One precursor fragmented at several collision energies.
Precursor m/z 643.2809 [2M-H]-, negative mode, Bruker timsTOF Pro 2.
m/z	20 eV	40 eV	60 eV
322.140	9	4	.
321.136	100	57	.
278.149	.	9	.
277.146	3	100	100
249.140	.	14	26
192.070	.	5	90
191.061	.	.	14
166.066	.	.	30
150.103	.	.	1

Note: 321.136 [C18H17N4O2-] is the top peak at low CE, replaced by 277.146 [C17H17N4-] once the energy is high.
Question: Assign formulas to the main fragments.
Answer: 321.136 C18H17N4O2-, 277.146 C17H17N4-, 166.066 C12H8N-
Question: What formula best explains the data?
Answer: C18H18N4O2
Question: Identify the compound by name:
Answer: 2-[2-(1-tert-butyl-1H-1,2,3-triazol-4-yl)ethenyl]quinoline-4-carboxylic acid
Question: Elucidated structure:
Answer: CC(C)(C)n1cc(C=Cc2cc(C(=O)O)c3ccccc3n2)nn1
